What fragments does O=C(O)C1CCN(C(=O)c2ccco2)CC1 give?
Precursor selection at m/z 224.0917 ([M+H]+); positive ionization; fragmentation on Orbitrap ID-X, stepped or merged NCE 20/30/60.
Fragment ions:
LOW ABUNDANCE: 84.081 [C5H10N+], 112.076 [C6H10NO+], 124.039 [C6H6NO2+] | LESS ABUNDANT: 206.081 [C11H12NO3+] | ABUNDANT: 95.012 [C5H3O2+], 178.086 [C10H12NO2+], 224.092 [C11H14NO4+]
